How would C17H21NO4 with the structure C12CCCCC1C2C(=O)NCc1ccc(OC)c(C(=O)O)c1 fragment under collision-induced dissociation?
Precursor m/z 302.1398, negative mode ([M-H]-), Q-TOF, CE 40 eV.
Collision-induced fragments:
-----
119.0494;15
138.0920;100
228.1398;25
-----
